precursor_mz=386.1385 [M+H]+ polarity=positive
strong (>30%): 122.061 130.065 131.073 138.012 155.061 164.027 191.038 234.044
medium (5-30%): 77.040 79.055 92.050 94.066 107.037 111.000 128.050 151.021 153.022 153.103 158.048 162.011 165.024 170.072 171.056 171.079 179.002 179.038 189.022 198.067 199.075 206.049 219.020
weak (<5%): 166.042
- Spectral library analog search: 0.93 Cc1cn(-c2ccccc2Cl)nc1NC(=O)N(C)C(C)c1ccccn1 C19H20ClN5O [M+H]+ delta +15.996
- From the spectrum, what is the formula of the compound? C19H20ClN5O2
- What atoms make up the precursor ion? C19H21ClN5O2+
- Diagnostic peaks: 77.040 = phenyl
- Structure, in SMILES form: COc1cccc(CN(C)C(=O)Nc2nn(-c3ccccc3Cl)cc2C)n1
- Which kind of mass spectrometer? Bruker timsTOF Pro 2
- Which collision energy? 60 eV
- Collision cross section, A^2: 190.2
